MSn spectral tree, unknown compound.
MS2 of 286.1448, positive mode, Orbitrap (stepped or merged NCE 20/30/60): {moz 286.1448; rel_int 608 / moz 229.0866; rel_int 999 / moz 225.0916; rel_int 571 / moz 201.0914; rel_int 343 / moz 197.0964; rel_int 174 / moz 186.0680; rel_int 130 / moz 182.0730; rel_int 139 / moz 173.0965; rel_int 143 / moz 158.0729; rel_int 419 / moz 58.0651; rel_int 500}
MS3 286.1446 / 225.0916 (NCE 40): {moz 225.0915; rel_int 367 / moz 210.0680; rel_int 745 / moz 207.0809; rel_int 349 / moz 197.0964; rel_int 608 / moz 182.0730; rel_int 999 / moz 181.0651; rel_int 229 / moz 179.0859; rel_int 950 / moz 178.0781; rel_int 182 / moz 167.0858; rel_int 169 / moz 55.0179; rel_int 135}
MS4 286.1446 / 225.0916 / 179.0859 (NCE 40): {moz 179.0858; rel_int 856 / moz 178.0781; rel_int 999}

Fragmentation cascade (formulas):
C17H20NO3+, minus C2H7NO gives C15H13O2+, minus CH2O2 gives C14H11+
{"adduct": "[M+H]+", "formula": "C17H19NO3", "class": "Amaryllidaceae alkaloids / Galanthamine-type amaryllidaceae alkaloids", "np_class": "Alkaloids; Tyrosine alkaloids; Amarylidaceae alkaloids", "name": "Galanthaminone", "smiles": "COc1ccc2c3c1OC1CC(=O)C=CC31CCN(C)C2", "reported_from": "Ungernia victoris, Leucojum aestivum, Galanthus elwesii, Ungernia sewerzowii and others"}
